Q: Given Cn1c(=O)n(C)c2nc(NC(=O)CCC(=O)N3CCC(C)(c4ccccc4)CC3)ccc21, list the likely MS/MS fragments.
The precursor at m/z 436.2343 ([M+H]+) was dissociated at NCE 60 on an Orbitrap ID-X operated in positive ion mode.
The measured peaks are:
55.0178  24 [C3H3O+]
56.0494  111 [C3H6N+]
81.0697  40 [C6H9+]
84.0442  37 [C4H6NO+]
91.0541  121 [C7H7+]
100.0391  117 [C4H6NO2+]
105.0697  86 [C8H9+]
117.0697  1000 [C9H9+]
131.0853  395 [C10H11+]
145.0646  29
159.1166  130 [C12H15+]
160.1119  64 [C11H14N+]
174.1276  39 [C12H16N+]
176.1433  152 [C12H18N+]
180.0766  44
202.1225  74 [C13H16NO+]
202.1588  30 [C14H20N+]
215.0927  77 [C11H11N4O+]
230.1538  309 [C15H20NO+]
258.1486  552 [C16H20NO2+]
